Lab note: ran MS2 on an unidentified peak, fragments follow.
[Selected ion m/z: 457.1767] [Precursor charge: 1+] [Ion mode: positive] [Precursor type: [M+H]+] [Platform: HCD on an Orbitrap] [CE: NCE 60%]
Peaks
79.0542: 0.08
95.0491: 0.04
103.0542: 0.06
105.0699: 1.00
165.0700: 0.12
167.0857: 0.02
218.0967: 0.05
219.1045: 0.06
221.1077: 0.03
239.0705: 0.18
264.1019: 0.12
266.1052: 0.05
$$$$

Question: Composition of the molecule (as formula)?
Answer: C27H24N2O5
Question: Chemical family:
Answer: Benzenoids > Benzene and substituted derivatives > Biphenyls and derivatives
Question: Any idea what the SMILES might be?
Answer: Cc1noc(-c2ccc(-c3ccc(CC(=O)O)cc3)cc2)c1NC(=O)OC(C)c1ccccc1
